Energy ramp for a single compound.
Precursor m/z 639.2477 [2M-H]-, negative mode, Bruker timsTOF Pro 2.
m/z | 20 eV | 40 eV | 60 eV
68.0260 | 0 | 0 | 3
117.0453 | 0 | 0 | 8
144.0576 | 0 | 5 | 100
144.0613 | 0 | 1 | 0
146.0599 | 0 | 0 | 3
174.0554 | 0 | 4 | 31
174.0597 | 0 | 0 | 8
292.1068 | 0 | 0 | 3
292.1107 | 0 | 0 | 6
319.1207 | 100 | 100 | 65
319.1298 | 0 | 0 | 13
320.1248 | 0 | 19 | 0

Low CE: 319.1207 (C18H15N4O2-) most intense. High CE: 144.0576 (C8H6N3-) most intense.
1. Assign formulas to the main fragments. 319.1207 C18H15N4O2-, 174.0554 C10H8NO2-, 144.0576 C8H6N3-
2. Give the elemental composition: C18H16N4O2
3. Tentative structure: c1nncn1-c1ccc(C(=O)N2CCCc3cccc(O)c32)cc1
